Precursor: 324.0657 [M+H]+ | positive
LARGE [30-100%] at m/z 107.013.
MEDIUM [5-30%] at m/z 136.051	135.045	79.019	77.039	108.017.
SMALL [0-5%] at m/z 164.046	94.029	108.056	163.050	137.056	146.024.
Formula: C13H13N3O5S
Precursor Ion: C13H14N3O5S+
Diagnostic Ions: 77.039 = phenyl
Smiles: O=S(=O)(Nc1noc(C2CC2)n1)c1ccc2c(c1)OCCO2
Name: N-(5-cyclopropyl-1,2,4-oxadiazol-3-yl)-2,3-dihydro-1,4-benzodioxine-6-sulfonamide
Instrument: Bruker timsTOF Pro 2
Collision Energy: 60 eV
Ccs: 173.7
